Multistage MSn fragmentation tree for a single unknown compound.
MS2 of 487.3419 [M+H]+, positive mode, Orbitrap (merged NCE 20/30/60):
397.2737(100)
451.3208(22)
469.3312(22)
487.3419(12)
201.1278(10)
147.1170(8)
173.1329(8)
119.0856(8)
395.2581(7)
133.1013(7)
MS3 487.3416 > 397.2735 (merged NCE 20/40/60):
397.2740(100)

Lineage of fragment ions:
C30H47O5+ -(C4H10O2)-> C26H37O3+
- Suggest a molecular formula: C30H46O5
- Is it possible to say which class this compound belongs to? Triterpenoids
- Structural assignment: CC(CC(O)C(O)C(C)(C)O)C1=C2C=CC3C4(C)CCC(=O)C(C)(C)C4CCC3(C)C2(C)CC1=O
- Putative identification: 11-Anhydro-16-oxoalisol A
